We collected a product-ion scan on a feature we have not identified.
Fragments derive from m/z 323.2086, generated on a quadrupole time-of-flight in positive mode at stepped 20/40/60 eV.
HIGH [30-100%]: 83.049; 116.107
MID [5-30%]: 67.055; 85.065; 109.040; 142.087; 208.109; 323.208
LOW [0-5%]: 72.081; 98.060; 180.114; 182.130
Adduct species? [M+H]+. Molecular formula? C16H26N4O3. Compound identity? 3-[1-(3-cyclopropyl-1,2,4-oxadiazol-5-yl)-2-methylpropyl]-1-methyl-1-(oxan-4-yl)urea. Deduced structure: CC(C)C(NC(=O)N(C)C1CCOCC1)c1nc(C2CC2)no1.
